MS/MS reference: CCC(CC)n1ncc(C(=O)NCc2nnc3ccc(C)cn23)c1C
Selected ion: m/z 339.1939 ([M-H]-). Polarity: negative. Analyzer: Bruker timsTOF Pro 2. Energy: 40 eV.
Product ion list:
81.046 (22)
131.048 (3)
132.057 (100)
151.124 (15)
183.015 (3)
Collision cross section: 189.0
